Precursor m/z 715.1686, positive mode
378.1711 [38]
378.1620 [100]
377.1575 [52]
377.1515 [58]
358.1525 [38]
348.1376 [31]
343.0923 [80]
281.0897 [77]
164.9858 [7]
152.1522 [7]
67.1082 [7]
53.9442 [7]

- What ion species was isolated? [2M+Na]+
- Empirical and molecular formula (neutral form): C16H15FN4O2S
- Compound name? N-(5-cyano-1,3-thiazol-2-yl)-3-fluoro-4-(3-methylbutanamido)benzamide
- Inferred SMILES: n1cc(C#N)sc1NC(=O)c1ccc(NC(=O)CC(C)C)c(F)c1
- MS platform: Bruker timsTOF Pro 2
- Which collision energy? 60 eV
- Collision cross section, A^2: 226.5
